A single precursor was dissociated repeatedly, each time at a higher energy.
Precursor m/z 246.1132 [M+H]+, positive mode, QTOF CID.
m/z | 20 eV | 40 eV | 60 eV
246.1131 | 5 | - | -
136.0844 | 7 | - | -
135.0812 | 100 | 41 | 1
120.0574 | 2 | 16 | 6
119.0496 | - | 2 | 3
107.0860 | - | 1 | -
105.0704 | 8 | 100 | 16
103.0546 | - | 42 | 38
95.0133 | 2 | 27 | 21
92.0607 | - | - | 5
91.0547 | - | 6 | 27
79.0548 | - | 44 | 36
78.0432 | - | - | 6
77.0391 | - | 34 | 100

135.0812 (C9H11O+) dominates at low energy and 77.0391 (C6H5+) at high energy.
fragments	135.0812 C9H11O+; 120.0574 C8H8O+; 105.0704 C8H9+; 103.0546 C8H7+; 95.0133 C5H3O2+; 91.0547 C7H7+; 79.0548 C6H7+; 77.0391 C6H5+
formula	C14H15NO3
smiles	COc1ccccc1CCNC(=O)c1ccco1
